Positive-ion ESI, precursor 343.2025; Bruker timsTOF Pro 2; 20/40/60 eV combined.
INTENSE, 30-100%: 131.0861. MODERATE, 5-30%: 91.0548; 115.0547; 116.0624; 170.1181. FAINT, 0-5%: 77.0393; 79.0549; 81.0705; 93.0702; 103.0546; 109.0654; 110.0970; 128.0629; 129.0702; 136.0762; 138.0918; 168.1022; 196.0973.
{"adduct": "[M+H]+", "precursor_ion": "C20H27N2O3+", "fragments": "196.0973 C10H14NO3+; 170.1181 C9H16NO2+; 131.0861 C10H11+; 129.0702 C10H9+; 116.0624 C9H8+; 115.0547 C9H7+; 91.0548 C7H7+", "formula": "C20H26N2O3", "rdbe": "9", "smiles": "C1C(C(=O)OC)C12CCN(C(=O)NCc1ccc(C3CC3)cc1)CC2", "name": "methyl 6-{[(4-cyclopropylphenyl)methyl]carbamoyl}-6-azaspiro[2.5]octane-1-carboxylate"}
